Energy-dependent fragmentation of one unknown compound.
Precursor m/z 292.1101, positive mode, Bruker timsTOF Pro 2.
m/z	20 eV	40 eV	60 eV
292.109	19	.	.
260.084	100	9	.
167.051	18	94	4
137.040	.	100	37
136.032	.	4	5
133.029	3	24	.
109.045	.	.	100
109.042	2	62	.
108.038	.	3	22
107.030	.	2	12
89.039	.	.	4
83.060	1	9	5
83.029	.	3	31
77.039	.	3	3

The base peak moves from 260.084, C13H11FN3O2+, at the lowest energy to 109.045, C7H6F+, at the highest.
{"adduct": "[M+H]+", "fragments": "260.084 C13H11FN3O2+, 167.051 C9H8FO2+, 137.040 C8H6FO+, 133.029 C8H5O2+, 109.045 C7H6F+, 108.038 C7H5F+, 107.030 C7H4F+", "formula": "C14H14FN3O3", "smiles": "COC(=O)c1ccc(F)c(CNC(=O)c2ccnn2C)c1"}
